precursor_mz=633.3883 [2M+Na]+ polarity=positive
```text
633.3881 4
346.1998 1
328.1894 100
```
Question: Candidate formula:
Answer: C18H27NO3
Question: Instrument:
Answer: Bruker timsTOF Pro 2
Question: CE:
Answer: 20 eV
Question: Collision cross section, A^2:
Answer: 275.4
